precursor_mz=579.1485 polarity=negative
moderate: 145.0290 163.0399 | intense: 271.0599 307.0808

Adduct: [M-H]-
Candidate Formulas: C20H30Cl2N8O8 (-1.0 ppm), C21H32F4N2O8S2 (+3.7 ppm), C30H28O12 (-4.0 ppm); 415 CHNOPSFCl formulas within 5 ppm
Formula: C30H28O12
Class: Flavonoid glycosides
Np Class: Shikimates and Phenylpropanoids; Flavonoids; Flavanones
Smiles: Oc1cc(OC2OC(CO)C(O)C(OC(=O)C=Cc3ccc(O)cc3)C2O)cc2c1C(=O)CC(c1ccc(O)cc1)O2
Name: 7-[3-O-(4-Hydroxycinnamoyl)-beta-D-glucopyranosyloxy]-4',5-dihydroxyflavanone
Main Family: Euphorbiaceae
Instrument: Orbitrap ID-X
Collision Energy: NCE 20%
